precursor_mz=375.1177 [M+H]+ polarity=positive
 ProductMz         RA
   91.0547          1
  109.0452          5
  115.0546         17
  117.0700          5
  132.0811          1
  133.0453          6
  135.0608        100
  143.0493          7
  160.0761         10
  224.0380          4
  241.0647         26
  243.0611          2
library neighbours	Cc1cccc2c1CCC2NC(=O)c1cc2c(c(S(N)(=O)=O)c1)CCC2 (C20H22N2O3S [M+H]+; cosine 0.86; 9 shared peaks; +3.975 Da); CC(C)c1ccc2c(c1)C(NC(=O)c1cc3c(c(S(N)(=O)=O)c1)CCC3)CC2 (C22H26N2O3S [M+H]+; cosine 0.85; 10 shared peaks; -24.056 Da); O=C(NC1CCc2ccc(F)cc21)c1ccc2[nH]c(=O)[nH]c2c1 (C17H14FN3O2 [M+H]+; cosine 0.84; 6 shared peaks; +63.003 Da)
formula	C19H19FN2O3S
diagnostic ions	109.0452 = fluorobenzyl
smiles	NS(=O)(=O)c1cc(C(=O)NC2CCc3cc(F)ccc32)cc2c1CCC2
instrument	Bruker timsTOF Pro 2
collision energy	stepped 20/40/60 eV
ccs	193.8
